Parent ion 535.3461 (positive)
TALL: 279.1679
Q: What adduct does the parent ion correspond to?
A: [2M+Na]+
Q: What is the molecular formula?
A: C13H24N2O3
Q: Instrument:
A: Bruker timsTOF Pro 2
Q: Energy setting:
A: 20/40/60 eV combined
Q: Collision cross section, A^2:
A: 234.2
